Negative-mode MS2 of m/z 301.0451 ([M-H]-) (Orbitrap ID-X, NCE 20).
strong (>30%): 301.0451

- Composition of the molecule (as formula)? C15H11FN2O2S
